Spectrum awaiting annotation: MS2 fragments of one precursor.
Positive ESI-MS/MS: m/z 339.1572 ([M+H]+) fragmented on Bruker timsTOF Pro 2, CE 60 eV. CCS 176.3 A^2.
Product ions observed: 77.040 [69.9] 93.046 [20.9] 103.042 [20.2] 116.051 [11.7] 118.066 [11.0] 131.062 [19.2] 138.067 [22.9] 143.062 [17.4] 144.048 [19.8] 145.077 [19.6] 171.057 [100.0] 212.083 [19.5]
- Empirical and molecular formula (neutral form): C17H18N6O2
- Title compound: 4-(4-phenoxypyrimidin-2-yl)-2-[(1H-1,2,3-triazol-1-yl)methyl]morpholine
- Assigned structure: c1ccc(Oc2ccnc(N3CCOC(Cn4ccnn4)C3)n2)cc1
